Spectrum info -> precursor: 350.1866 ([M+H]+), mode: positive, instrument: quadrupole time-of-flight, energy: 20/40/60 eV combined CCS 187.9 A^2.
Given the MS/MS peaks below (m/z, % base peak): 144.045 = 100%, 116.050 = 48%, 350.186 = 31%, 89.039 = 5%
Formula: C21H23N3O2
List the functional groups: amide, methoxy, aniline nitrogen, benzene ring, indole, pyrrolidine
Deduced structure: C1CC(CNC(=O)c2ccc3cc[nH]c3c2)CN1c1cccc(OC)c1
